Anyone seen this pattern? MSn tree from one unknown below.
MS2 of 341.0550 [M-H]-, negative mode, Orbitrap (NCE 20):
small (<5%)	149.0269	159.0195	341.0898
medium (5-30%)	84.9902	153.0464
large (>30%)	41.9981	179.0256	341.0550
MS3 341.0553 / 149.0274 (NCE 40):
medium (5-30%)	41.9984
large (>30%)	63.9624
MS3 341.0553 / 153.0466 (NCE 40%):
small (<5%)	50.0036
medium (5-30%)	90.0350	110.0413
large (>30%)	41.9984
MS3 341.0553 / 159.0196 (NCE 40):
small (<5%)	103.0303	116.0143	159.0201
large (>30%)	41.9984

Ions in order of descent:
C15H9F4N2O3-, minus C8H3F3O2 gives C7H6FN2O-
C15H9F4N2O3-, minus C7H6F4O gives C8H3N2O2-
formula	C15H10F4N2O3
smiles	NC(=O)c1cc(NC(=O)c2ccccc2OC(F)(F)F)ccc1F
name	2-fluoro-5-[2-(trifluoromethoxy)benzamido]benzamide
